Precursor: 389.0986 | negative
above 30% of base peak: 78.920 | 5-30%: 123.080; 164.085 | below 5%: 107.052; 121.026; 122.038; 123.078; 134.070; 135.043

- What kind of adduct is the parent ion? [M-H]-
- Deduce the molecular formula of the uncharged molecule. C18H23BrN4O
- Formula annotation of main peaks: 78.920 Br-
- SMILES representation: CCCc1cc(NC(=O)N2CC(Cc3ccccc3Br)C2)n(C)n1
- Which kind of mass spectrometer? Bruker timsTOF Pro 2
- Energy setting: 60 eV
- CCS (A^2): 199.2
